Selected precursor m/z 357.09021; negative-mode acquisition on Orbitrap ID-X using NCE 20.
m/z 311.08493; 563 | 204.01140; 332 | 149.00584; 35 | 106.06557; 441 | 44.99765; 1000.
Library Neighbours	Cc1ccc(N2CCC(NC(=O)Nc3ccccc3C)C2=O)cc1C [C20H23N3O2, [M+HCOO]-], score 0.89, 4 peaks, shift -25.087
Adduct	[M+HCOO]-
Formula	C17H16N2O2S
Rdbe	11
Smiles	Cc1ccccc1NC(=O)NCc1cc(-c2ccoc2)cs1
